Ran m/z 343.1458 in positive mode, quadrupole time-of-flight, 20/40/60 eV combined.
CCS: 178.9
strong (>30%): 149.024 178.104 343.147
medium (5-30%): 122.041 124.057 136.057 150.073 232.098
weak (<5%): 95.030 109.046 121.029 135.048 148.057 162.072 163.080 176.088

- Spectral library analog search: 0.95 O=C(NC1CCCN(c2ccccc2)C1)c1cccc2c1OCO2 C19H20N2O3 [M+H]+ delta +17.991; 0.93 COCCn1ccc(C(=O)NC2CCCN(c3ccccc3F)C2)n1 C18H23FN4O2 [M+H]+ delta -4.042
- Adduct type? [M+H]+
- Exact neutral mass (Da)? 342.1380
- what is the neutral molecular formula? C19H19FN2O3
- Determine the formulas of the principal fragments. 232.098 C13H14NO3+, 178.104 C11H13FN+, 150.073 C9H9FN+, 149.024 C8H5O3+, 122.041 C7H5FN+
- Which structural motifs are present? amide, aniline nitrogen, benzene ring, piperidine, aryl fluoride
- Can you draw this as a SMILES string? O=C(NC1CCCN(c2ccccc2F)C1)c1cccc2c1OCO2
- Name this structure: N-[1-(2-fluorophenyl)piperidin-3-yl]-1,3-dioxaindane-4-carboxamide
